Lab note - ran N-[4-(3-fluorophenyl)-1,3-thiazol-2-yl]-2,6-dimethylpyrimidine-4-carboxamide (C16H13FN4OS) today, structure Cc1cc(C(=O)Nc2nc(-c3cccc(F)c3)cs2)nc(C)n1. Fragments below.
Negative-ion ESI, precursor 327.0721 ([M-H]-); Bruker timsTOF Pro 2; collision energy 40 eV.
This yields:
151.0026 = 6
175.0624 = 100
191.0078 = 3 C9H4FN2S-
192.0167 = 31 C9H5FN2S-
327.0739 = 5 C16H12FN4OS-
